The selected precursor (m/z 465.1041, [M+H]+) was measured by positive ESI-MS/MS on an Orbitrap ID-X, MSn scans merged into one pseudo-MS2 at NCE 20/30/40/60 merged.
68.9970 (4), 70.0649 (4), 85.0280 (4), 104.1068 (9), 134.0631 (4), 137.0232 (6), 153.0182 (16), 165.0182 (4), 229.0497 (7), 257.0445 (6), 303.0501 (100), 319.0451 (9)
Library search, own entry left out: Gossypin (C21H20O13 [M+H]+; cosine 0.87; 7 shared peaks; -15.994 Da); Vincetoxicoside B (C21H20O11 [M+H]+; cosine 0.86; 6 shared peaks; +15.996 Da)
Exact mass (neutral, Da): 464.0955
Formulas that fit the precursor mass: C15H17Cl2F3N10 (+0.3 ppm), C21H20O12 (+2.9 ppm), C13H15F3N10O4S (+3.8 ppm), C18H18ClFN8O2S (+4.8 ppm), C12H23ClF2N8O3S2 (-4.9 ppm); 202 CHNOPSFCl formulas within 5 ppm
What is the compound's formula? C21H20O12
Which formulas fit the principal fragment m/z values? 303.0501 C15H11O7+, 153.0182 C7H5O4+, 137.0232 C7H5O3+
What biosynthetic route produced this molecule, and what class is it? Shikimates and Phenylpropanoids; Flavonoids
Key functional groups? phenol; alcohol; glycoside; benzene ring
Give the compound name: Spiraeoside
Compound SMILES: Oc1cc(O)cc2oc(-c3ccc(OC4OC(CO)C(O)C(O)C4O)c(O)c3)c(O)c(=O)c12
Known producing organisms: Allium cepa, Filipendula ulmaria and 5 more
